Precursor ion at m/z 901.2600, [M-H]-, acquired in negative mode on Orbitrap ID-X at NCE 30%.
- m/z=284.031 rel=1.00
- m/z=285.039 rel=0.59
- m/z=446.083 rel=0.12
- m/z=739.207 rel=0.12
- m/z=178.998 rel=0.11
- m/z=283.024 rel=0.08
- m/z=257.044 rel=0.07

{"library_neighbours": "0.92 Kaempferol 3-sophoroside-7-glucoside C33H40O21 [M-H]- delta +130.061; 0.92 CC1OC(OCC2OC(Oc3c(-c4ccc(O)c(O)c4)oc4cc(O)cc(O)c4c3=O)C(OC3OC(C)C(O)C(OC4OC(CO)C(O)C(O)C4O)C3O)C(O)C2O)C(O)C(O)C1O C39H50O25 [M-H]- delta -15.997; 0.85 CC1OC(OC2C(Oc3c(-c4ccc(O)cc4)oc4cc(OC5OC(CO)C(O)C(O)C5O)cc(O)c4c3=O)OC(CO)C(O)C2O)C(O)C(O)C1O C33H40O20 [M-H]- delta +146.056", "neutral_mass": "902.2692", "formula": "C39H50O24", "fragments": "739.207 C33H39O19-", "groups": "phenol; alcohol; glycoside; benzene ring", "smiles": "OC1C(O)C(COC2OC(C)C(O)C(O)C2O)OC(Oc2c(-c3ccc(O)cc3)oc3cc(OC4OC(CO)C(O)C(O)C4OC4OC(C)C(O)C(O)C4O)cc(O)c3c2=O)C1O"}
